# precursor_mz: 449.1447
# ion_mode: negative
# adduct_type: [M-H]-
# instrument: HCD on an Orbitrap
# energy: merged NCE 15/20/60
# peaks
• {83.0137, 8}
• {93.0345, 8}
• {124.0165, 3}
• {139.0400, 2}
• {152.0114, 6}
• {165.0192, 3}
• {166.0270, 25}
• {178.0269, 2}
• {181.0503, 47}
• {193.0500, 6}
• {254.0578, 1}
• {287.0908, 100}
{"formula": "C22H26O10", "groups": "ketone; phenol; alcohol; methoxy; glycoside; benzene ring", "name": "4-Methoxyphlorizin", "smiles": "C1(Oc2cc(O)cc(O)c2C(=O)CCc2ccc(OC)cc2)OC(CO)C(O)C(O)C1O", "reported_from": "Iryanthera sagotiana"}
